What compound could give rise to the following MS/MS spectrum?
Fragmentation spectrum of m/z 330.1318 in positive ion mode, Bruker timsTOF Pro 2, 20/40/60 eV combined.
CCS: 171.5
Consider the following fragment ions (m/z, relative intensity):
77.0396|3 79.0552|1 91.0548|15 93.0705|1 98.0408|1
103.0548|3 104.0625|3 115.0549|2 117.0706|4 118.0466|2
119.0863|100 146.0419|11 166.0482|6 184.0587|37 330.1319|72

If [M+H]+ is correct, the neutral compound is 330.1318 - 1.0073 = 329.1245 Da.
Of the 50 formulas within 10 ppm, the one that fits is C16H18F3NO3 (+2.0 ppm, RDBE 7).
The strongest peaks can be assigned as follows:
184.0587 C6H9F3NO2+, loss of C10H10O
166.0482 C6H7F3NO+, loss of C10H12O2
104.0625 C8H8+, loss of C8H11F3NO3
103.0548 C8H7+, loss of C8H12F3NO3
91.0548 C7H7+, loss of C9H12F3NO3; benzyl/tropylium
Thus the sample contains 1-[2-(2,5-dimethylphenyl)acetyl]-3-(trifluoromethyl)pyrrolidine-3-carboxylic acid (C16H18F3NO3), drawn as Cc1ccc(C)c(CC(=O)N2CCC(C(=O)O)(C(F)(F)F)C2)c1.
